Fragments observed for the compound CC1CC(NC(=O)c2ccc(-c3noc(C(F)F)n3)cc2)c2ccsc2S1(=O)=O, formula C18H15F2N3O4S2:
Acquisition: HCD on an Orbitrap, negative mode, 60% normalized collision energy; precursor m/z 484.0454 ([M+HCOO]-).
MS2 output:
119.0058;100
107.9910;31
224.0283;20
82.9957;19
116.0376;19
105.0012;10
63.9620;8
146.9575;7
171.0559;7
145.0403;7
254.0390;6
253.0311;6
132.0325;6
81.9753;5
252.0234;5
227.0280;4
